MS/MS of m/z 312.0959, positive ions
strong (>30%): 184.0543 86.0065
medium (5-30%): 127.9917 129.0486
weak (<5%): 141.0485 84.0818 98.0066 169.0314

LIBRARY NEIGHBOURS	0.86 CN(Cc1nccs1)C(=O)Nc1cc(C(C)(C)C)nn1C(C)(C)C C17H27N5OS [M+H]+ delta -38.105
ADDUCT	[M+H]+
CANDIDATE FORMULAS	C9H18N3O7P (+1.2 ppm), C13H23Cl2NOS (+2.8 ppm), C12H17N5OS2 (+3.8 ppm), C16H13N3O4 (-6.4 ppm), C7H17F4N5S2 (+7.9 ppm); 51 CHNOPSFCl formulas within 10 ppm
FORMULA	C12H17N5OS2
FRAGMENTS	184.0543 C7H10N3OS+; 141.0485 C6H9N2S+; 129.0486 C5H9N2S+; 127.9917 C3H2N3OS+; 86.0065 C3H4NS+
NAME	1-(5-tert-butyl-1,3,4-thiadiazol-2-yl)-3-methyl-3-[(1,3-thiazol-2-yl)methyl]urea
SMILES	CN(Cc1nccs1)C(=O)Nc1nnc(C(C)(C)C)s1
INSTRUMENT	Bruker timsTOF Pro 2
COLLISION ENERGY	40 eV
